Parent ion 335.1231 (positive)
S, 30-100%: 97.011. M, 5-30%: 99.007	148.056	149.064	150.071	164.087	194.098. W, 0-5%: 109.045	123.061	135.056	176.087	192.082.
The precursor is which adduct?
[M+H]+
Formula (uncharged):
C17H19FN2O2S
Which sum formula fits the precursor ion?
C17H20FN2O2S+
Assign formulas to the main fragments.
194.098 C11H13FNO+, 164.087 C10H11FN+, 150.071 C9H9FN+, 148.056 C9H7FN+, 123.061 C8H8F+, 109.045 C7H6F+, 97.011 C5H5S+
Do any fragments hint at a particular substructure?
109.045 = fluorobenzyl
Propose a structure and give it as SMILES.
O=C(CN1CCOC(c2ccc(F)cc2)C1)NCc1cccs1
Instrument:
Bruker timsTOF Pro 2
Which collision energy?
40 eV
CCS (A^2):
184.2
